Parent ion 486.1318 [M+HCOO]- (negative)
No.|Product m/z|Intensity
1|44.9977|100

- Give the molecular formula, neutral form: C20H22F3N3O3S
- Enter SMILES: COc1ccc(S(=O)(=O)N2CC3CN(c4ccc(C(F)(F)F)cn4)CC3C2)cc1C
- Instrument: Orbitrap ID-X
- Which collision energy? NCE 20
